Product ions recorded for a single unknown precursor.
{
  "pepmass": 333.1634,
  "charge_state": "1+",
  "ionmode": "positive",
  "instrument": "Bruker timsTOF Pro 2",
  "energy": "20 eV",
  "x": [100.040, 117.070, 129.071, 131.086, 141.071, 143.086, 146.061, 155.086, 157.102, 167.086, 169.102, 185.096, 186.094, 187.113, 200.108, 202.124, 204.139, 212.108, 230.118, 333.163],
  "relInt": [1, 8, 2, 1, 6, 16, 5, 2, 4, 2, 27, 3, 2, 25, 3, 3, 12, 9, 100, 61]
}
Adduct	[M+H]+
Precursor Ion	C18H25N2O2S+
Formula	C18H24N2O2S
Smiles	O=C(NC1CCSC1)N1CC(c2ccccc2)C2COCCC21
